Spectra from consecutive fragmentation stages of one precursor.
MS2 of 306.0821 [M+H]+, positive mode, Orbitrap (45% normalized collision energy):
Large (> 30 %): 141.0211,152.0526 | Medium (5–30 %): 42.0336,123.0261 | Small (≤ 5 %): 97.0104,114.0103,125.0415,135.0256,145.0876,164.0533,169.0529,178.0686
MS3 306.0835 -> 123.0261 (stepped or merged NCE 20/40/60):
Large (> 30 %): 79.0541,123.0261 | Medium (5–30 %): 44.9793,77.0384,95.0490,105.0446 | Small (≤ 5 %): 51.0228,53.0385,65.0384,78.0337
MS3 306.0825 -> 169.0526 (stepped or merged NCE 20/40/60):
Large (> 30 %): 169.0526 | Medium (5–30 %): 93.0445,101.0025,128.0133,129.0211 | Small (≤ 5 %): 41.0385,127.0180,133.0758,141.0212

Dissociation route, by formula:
C15H17ClN3S+ -(C8H10ClN3)-> C7H7S+
C15H17ClN3S+ -(C7H7NS)-> C8H10ClN2+
FORMULA: C15H16ClN3S
SMILES: Clc1cnccc1N1CC(N2CCc3sccc3C2)C1
